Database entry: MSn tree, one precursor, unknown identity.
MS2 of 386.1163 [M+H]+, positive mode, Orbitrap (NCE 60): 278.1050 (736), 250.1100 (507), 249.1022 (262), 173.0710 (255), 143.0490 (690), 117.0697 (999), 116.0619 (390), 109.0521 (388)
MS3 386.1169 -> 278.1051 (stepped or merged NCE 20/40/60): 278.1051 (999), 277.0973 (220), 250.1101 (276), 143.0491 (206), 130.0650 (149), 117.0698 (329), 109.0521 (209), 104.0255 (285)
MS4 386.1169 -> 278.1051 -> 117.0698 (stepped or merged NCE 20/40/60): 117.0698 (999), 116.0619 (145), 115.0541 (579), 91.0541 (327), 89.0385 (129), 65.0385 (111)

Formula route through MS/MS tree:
C19H20N3O4S+ -(C2H6NO2S)-> C17H14N2O2+
formula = C19H19N3O4S
smiles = N(Cc1ccnc(-c2ccco2)c1)C(=O)c1ccc(S(=O)(=O)N(C)C)cc1
